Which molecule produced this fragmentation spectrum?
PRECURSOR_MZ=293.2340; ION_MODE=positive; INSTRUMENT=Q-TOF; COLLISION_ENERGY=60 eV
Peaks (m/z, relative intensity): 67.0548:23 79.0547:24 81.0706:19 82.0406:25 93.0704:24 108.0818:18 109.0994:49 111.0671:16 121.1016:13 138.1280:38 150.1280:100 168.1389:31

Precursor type [M+H]+; M(neutral) = 293.2340 - 1.0073 = 292.2267 Da.
With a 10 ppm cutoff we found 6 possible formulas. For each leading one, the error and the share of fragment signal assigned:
C16H28N4O +1.4 ppm, 82%
C13H29FN4O2 -2.5 ppm, 5%
C14H33N2O2P -4.2 ppm, 5%
C9H25FN10 +6.7 ppm, 47%
Top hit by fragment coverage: C16H28N4O [+1.4 ppm, RDBE 5]
Going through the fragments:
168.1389 C10H18NO+, loss of C6H11N3
150.1280 C10H16N+, loss of C6H13N3O
138.1280 C9H16N+, loss of C7H13N3O
108.0818 C7H10N+, loss of C9H19N3O
93.0704 C7H9+, loss of C9H20N4O
82.0406 C3H4N3+, loss of C13H25NO
81.0706 C6H9+, loss of C10H20N4O
79.0547 C6H7+, loss of C10H22N4O
67.0548 C5H7+, loss of C11H22N4O
Answer: C16H28N4O, CC(C)(C)n1ncnc1CN1CCC2(O)CCCCC2C1
